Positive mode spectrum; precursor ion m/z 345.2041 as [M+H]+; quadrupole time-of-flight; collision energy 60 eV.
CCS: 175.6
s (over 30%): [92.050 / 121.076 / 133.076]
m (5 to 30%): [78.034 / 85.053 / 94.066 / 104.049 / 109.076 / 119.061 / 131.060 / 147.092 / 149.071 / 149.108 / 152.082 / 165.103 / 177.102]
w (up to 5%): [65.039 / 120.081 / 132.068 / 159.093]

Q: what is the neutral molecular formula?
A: C17H24N6O2
Q: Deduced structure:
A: Cn1cc(CCNC(=O)NCc2cccnc2N2CCOCC2)cn1
Q: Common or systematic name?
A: 3-[2-(1-methyl-1H-pyrazol-4-yl)ethyl]-1-{[2-(morpholin-4-yl)pyridin-3-yl]methyl}urea
